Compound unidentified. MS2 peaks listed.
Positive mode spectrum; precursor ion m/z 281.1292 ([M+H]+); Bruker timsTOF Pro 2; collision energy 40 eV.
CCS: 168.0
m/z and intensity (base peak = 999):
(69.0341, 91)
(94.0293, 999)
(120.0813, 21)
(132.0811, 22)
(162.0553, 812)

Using [M+H]+, the arithmetic 281.1292 - 1.0073 gives 280.1219 Da for M.
23 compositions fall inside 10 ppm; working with C17H16N2O2 (+2.7 ppm; RDBE 11).
Peak-by-peak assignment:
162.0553 C9H8NO2+, loss of C8H9N
94.0293 C5H4NO+, loss of C12H13NO
69.0341 C4H5O+, loss of C13H12N2O
Fragment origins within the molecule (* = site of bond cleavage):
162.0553 *Cc1nc(-c2ccco2)oc1C
94.0293 *Cc1nc(*)oc1C
69.0341 *c1ccco1
With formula C17H16N2O2, the structure that explains the spectrum is Cc1oc(-c2ccco2)nc1CN1CCc2ccccc21.
